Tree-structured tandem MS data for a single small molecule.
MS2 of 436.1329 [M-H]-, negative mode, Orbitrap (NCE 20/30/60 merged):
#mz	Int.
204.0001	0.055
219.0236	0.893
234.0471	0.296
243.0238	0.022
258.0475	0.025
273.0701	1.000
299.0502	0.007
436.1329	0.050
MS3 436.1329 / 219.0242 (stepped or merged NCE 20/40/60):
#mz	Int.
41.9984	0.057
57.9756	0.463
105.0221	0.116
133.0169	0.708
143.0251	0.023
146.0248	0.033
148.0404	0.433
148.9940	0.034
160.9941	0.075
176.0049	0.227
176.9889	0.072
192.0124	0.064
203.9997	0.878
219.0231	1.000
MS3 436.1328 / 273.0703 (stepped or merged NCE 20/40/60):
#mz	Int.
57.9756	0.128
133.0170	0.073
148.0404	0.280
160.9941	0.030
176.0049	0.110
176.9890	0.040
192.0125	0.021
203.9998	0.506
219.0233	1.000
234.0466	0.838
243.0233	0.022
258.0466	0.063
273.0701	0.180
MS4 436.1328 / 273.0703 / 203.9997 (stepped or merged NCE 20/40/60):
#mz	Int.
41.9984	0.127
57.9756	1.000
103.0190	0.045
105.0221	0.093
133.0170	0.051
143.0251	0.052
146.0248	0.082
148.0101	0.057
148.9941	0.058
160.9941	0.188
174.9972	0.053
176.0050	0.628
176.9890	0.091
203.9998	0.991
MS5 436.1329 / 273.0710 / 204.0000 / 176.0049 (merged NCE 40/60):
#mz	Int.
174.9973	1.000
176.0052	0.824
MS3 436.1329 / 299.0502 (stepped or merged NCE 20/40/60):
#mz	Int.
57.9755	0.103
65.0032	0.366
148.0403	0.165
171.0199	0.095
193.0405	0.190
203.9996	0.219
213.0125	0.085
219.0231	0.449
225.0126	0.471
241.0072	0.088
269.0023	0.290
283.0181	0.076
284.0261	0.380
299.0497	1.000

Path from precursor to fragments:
C23H22N3O4S-, minus C9H9NO2 gives C14H13N2O2S-
{"formula": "C23H23N3O4S", "smiles": "CCOc1ccccc1NC(=O)Cc1csc2nc(-c3ccc(OC)c(OC)c3)cn12", "name": "2-[6-(3,4-DIMETHOXYPHENYL)IMIDAZO[2,1-B][1,3]THIAZOL-3-YL]-N-(2-ETHOXYPHENYL)ACETAMIDE"}
